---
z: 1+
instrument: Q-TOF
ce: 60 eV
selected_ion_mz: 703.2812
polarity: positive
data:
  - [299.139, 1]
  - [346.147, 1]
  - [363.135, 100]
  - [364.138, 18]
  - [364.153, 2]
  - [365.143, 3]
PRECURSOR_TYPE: [2M+Na]+. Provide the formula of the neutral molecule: C16H24N2O4S. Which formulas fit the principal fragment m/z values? 363.135 C16H24N2NaO4S+. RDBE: 6.
